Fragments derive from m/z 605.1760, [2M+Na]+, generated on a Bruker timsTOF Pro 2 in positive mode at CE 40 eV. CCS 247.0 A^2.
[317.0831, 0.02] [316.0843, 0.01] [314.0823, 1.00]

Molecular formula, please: C15H17NO3S
Sum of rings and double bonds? 8
